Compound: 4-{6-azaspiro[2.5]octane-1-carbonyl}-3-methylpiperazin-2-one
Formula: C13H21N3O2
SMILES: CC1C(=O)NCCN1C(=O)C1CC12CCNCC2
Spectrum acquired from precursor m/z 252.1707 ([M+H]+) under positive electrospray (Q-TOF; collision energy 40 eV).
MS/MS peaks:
>30%: 79.0555 [C6H7+] / 81.0711 [C6H9+] / 109.0657 [C7H9O+] / 113.0718 [C5H9N2O+] / 138.0924 [C8H12NO+] / 152.1078 [C9H14NO+]
5-30%: 77.0397 [C6H5+] / 87.0927 [C4H11N2+] / 91.0556 [C7H7+] / 93.0709 [C7H9+] / 94.0671 [C6H8N+] / 95.0737 [C6H9N+] / 96.0821 [C6H10N+] / 110.0971 [C7H12N+] / 115.0878 [C5H11N2O+] / 120.0818 [C8H10N+] / 124.1127 [C8H14N+] / 223.1457 [C12H19N2O2+]
<5%: 82.0658 [C5H8N+] / 108.0816 [C7H10N+]
